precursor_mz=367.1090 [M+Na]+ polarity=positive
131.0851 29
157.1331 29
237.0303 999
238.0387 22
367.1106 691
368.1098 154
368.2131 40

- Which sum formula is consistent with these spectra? C18H20N2O3S
- Proposed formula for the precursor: C18H20N2NaO3S+
- Deduced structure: CC(=O)Nc1ccc(S(=O)(=O)NC2CCc3cc(C)ccc32)cc1
- Instrument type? Bruker timsTOF Pro 2
- CE: 20 eV
- CCS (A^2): 184.2
